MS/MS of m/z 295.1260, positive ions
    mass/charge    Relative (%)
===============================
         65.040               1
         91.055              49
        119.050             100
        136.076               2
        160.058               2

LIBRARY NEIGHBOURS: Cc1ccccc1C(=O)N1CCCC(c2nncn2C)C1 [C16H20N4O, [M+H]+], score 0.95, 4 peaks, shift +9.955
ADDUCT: [M+H]+
CANDIDATE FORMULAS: C15H16F2N2O2 (+2.5 ppm), C17H23ClS (-7.4 ppm), C8H13F3N8O (+7.8 ppm), C12H20F2N2O2S (-8.9 ppm); 31 CHNOPSFCl formulas within 10 ppm
FORMULA: C15H16F2N2O2
GROUPS: amide; benzene ring
SMILES: Cc1ccc(C(=O)NC(C)(C)c2cc(C(F)F)on2)cc1
INSTRUMENT: Bruker timsTOF Pro 2
COLLISION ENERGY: stepped 20/40/60 eV
CCS: 166.8
